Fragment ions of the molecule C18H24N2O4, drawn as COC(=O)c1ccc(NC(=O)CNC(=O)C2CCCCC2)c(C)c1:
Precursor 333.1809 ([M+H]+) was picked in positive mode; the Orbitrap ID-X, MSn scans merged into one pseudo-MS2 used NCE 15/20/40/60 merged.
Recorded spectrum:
55.0542 59 [C4H7+]
67.0541 3 [C5H7+]
83.0854 100 [C6H11+]
95.0854 7 [C7H11+]
111.0805 32 [C7H11O+]
112.1120 34 [C7H14N+]
140.1070 6 [C8H14NO+]
166.0862 2 [C9H12NO2+]
168.1020 74 [C9H14NO2+]
